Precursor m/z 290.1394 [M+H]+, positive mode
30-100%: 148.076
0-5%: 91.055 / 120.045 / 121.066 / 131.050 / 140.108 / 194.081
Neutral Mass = 289.1314
Candidate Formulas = C13H20FNO5 (-1.5 ppm), C9H16F5N5 (-1.6 ppm), C16H19NO4 (+2.5 ppm), C17H20FNS (+7.2 ppm); 22 CHNOPSFCl formulas within 10 ppm
Formula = C16H19NO4
Groups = carboxylic acid; amide; benzene ring
Smiles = c1cccc2c1OCCN(C(=O)CC1CCC1)C2C(=O)O
Instrument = Bruker timsTOF Pro 2
Collision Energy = 40 eV
Ccs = 165.6
